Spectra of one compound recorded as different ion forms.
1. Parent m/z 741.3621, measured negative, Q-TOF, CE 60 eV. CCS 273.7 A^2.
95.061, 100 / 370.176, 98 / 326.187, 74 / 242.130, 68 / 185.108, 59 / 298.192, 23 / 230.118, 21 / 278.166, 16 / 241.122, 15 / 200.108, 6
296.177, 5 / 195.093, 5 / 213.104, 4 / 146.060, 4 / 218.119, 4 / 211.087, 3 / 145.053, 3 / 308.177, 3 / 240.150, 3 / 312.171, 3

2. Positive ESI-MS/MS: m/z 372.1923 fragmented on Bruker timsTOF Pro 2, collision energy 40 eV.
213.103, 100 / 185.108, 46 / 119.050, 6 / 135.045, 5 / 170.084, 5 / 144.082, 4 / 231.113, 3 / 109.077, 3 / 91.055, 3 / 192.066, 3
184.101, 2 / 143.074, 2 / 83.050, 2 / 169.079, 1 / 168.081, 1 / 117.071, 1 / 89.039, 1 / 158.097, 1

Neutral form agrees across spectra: 371.1847 from 741.3621 as [2M-H]-; 371.1850 from 372.1923 as [M+H]+.
Anyone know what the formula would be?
C20H25N3O4
Which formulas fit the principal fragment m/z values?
from the [M+H]+ precursor, 213.103 C13H13N2O+; 185.108 C12H13N2+; 170.084 C11H10N2+; 119.050 C8H7O+; 109.077 C6H9N2+
Which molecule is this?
2-(1-{3-[(3,5-dimethyl-1H-pyrazol-1-yl)methyl]phenyl}-N-(oxan-4-yl)formamido)acetic acid
SMILES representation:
Cc1cc(C)n(Cc2cccc(C(=O)N(CC(=O)O)C3CCOCC3)c2)n1
